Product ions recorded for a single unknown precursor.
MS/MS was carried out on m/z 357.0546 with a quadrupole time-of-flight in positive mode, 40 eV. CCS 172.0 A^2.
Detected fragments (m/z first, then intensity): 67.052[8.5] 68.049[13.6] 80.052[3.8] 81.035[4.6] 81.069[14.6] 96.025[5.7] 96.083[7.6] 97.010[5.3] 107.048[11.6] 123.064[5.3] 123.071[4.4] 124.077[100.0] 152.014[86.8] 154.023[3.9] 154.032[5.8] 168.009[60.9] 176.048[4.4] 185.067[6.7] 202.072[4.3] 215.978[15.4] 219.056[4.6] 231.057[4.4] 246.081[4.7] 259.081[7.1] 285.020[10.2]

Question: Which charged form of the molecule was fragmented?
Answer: [M+H]+
Question: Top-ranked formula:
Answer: C14H13FN2O6S
Question: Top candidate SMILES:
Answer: c1(S(=O)(=O)N2C3CCC2C(C(=O)O)C3)cc2oc(=O)[nH]c2cc1F
